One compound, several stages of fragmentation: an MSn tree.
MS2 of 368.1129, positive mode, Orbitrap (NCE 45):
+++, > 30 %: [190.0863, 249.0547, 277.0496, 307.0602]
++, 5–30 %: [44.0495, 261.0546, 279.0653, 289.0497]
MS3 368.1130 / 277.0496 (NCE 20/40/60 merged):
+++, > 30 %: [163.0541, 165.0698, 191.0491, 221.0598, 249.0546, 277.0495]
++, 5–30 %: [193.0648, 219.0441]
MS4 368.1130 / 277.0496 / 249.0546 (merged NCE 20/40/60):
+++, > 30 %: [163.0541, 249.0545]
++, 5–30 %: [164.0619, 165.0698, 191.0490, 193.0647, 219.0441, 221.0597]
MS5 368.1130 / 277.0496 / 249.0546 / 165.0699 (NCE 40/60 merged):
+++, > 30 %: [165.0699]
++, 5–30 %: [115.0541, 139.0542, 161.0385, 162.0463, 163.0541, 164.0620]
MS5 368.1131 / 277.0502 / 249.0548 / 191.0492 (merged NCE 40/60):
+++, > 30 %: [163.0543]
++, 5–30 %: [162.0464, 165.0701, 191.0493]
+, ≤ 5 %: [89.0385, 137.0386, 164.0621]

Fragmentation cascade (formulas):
C20H18NO6+, minus C3H9NO2 gives C17H9O4+, minus CO gives C16H9O3+, minus C2H2O2 gives C14H7O+
{"adduct": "[M+H]+", "formula": "C20H17NO6", "name": "bicuculline", "smiles": "CN1CCc2cc3c(cc2C1C1OC(=O)c2c1ccc1c2OCO1)OCO3", "reported_from": "Fumaria parviflora, Fumaria vaillantii, Corydalis sibirica and others"}
